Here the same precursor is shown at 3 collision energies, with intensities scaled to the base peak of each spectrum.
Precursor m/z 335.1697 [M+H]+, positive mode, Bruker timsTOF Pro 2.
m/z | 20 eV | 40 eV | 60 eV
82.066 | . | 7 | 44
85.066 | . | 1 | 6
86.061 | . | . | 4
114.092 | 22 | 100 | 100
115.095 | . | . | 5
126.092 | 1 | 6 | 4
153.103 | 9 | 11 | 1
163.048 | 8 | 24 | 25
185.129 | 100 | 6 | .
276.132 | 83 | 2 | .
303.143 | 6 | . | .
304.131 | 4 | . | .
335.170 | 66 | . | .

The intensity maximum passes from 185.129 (C9H17N2O2+) at low energy to 114.092 (C6H12NO+) at high energy.
Question: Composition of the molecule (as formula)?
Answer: C14H21F3N4O2
Question: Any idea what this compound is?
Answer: 2-(methoxymethyl)-N-methyl-1-{[1-(2,2,2-trifluoroethyl)-1H-imidazol-2-yl]methyl}pyrrolidine-2-carboxamide
Question: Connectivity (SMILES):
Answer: CNC(=O)C1(COC)CCCN1Cc1nccn1CC(F)(F)F
